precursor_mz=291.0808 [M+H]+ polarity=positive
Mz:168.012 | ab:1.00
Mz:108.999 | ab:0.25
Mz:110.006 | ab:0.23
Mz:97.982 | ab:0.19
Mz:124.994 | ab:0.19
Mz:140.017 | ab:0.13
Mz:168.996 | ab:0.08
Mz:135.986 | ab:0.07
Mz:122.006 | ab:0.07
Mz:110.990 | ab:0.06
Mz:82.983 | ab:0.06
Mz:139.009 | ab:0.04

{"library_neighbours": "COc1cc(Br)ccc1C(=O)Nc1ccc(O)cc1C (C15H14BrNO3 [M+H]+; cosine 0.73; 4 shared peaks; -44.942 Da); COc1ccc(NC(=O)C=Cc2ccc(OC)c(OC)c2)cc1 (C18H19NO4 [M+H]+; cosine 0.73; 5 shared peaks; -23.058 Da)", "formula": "C14H14N2O3S", "precursor_ion": "C14H15N2O3S+", "fragments": "168.012 C7H6NO2S+; 140.017 C6H6NOS+; 97.982 C4H2OS+", "smiles": "CCN(C(=O)c1ccc(C(=O)OC)s1)c1ccncc1", "instrument": "Bruker timsTOF Pro 2", "collision_energy": "60 eV", "ccs": "168.9"}
